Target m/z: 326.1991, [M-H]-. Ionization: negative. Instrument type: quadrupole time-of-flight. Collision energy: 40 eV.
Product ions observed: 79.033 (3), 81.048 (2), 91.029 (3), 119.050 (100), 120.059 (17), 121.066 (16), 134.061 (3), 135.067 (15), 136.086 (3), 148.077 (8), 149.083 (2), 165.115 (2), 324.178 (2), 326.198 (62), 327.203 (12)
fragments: 136.086 C7H10N3-; 135.067 C6H7N4-; 119.050 C8H7O-
formula: C18H25N5O
groups: phenol; secondary amine; aniline nitrogen; benzene ring; pyrrolidine; pyrimidine
smiles: n1cnc(NC)cc1N1CCCC1CNC(C)c1cccc(O)c1
